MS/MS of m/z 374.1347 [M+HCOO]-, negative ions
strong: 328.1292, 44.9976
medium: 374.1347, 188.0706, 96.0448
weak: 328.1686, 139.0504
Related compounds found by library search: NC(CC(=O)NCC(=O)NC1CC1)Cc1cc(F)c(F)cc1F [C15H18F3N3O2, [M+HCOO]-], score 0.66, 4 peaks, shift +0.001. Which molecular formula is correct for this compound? C17H19N3O4. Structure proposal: c1(N2CC(NC(=O)NCc3ccco3)CC2=O)cccc(OC)c1. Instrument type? Orbitrap ID-X. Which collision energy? NCE 15%.
